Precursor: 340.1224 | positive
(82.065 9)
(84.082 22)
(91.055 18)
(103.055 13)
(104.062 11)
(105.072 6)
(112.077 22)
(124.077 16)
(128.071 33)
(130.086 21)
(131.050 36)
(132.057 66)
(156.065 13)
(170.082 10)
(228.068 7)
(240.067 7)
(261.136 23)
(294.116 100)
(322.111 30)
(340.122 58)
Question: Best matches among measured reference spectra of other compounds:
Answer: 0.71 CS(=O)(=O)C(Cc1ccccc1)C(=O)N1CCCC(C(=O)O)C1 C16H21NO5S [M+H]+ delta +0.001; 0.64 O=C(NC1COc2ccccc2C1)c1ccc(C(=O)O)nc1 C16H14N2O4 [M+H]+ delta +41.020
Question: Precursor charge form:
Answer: [M+H]+
Question: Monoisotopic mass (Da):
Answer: 339.1140
Question: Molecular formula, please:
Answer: C16H21NO5S
Question: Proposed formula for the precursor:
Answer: C16H22NO5S+
Question: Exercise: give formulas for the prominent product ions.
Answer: 294.116 C15H20NO3S+; 132.057 C9H8O+; 131.050 C9H7O+
Question: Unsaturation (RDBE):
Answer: 7
Question: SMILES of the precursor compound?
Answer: CS(=O)(=O)C(Cc1ccccc1)C(=O)N1CCC(C(=O)O)CC1
Question: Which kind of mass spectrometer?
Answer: Bruker timsTOF Pro 2
Question: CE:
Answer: 20/40/60 eV combined
Question: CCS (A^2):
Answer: 172.0
